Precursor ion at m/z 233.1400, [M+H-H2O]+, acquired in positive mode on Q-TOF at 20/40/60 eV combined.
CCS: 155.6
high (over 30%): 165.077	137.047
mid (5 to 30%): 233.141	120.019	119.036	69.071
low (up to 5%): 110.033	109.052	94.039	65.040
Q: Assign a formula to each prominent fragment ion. 165.077 C7H9N4O+, 137.047 C5H5N4O+, 119.036 C5H3N4+
Can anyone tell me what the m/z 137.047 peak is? C5H5N4O+
Q: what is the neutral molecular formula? C12H18N4O2
Unsaturation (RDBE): 6
Annotated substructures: alcohol; pyrazole; pyrimidine
Annotation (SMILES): CCn1ncc2c(=O)n(CCC(C)(C)O)cnc21
